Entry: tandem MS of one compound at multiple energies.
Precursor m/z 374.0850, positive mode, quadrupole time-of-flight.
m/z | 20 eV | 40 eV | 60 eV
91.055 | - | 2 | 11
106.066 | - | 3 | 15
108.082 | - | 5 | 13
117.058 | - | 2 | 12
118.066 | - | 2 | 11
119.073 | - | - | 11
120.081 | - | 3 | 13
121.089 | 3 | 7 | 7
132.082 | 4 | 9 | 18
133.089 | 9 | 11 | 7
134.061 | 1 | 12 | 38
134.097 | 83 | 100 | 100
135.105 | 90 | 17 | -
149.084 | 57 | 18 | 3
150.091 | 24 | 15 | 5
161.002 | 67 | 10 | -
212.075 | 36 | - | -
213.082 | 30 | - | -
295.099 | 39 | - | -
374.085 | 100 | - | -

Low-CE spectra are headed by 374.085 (C14H20N3O5S2+); high-CE spectra are headed by 134.097 (C9H12N+).
Question: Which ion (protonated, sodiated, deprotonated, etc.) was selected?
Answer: [M+H]+
Question: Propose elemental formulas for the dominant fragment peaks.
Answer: 295.099 C13H17N3O3S+, 213.082 C10H15NO2S+, 212.075 C10H14NO2S+, 161.002 C4H5N2O3S+, 135.105 C9H13N+, 134.097 C9H12N+, 133.089 C9H11N+, 132.082 C9H10N+
Question: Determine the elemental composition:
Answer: C14H19N3O5S2
Question: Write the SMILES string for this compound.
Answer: Cc1conc1NS(=O)(=O)c1c(C)cc(C)c(NS(C)(=O)=O)c1C
